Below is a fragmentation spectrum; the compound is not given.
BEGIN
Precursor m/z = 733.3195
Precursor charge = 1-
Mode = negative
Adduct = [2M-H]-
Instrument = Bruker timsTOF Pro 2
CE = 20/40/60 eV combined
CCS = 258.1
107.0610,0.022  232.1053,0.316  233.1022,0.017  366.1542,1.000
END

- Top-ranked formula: C17H20F3N5O
- Annotated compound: 3-methyl-1-(4-methylpyridin-3-yl)-3-{[2-(trifluoromethyl)-5H,6H,7H,8H-imidazo[1,2-a]pyridin-6-yl]methyl}urea
- Give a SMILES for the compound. Cc1ccncc1NC(=O)N(C)CC1CCc2nc(C(F)(F)F)cn2C1
